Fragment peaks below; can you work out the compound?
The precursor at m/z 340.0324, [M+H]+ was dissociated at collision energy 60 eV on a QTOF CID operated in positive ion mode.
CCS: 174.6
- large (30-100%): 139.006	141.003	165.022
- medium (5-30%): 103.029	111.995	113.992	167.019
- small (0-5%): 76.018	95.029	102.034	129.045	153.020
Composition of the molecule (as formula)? C14H11ClFN3O2S
Tentative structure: c1cc(F)ccc1S(=O)(=O)NCc1cn2cc(Cl)ccc2n1
Name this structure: N-({6-chloroimidazo[1,2-a]pyridin-2-yl}methyl)-4-fluorobenzene-1-sulfonamide
